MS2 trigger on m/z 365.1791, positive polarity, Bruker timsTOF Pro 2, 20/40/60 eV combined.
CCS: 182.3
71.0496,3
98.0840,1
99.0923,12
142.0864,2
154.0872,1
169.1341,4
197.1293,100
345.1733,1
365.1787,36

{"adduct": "[M+H]+", "formula": "C18H22F2N4O2", "fragments": "197.1293 C10H17N2O2+; 169.1341 C9H17N2O+; 99.0923 C5H11N2+", "smiles": "c1(CN2CCN(C(=O)C3CCCO3)CC2)nc2ccccc2n1C(F)F"}
